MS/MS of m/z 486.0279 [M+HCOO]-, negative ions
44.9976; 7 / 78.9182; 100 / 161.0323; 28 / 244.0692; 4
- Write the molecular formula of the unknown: C18H15BrF3N3O2
- Which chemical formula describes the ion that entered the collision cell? C19H16BrF3N3O4-
- Annotate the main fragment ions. 78.9182 Br-
- What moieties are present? amide, lactam, benzene ring, pyridine, piperazine, trifluoromethyl, aryl bromide
- Any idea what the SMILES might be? O=C(Cc1ccccc1Br)N1CCN(c2ccnc(C(F)(F)F)c2)C(=O)C1
- Substance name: 4-[2-(2-Bromophenyl)acetyl]-1-[2-(trifluoromethyl)pyridin-4-yl]piperazin-2-one
- Instrument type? Orbitrap ID-X
- Energy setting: 60% (normalized)
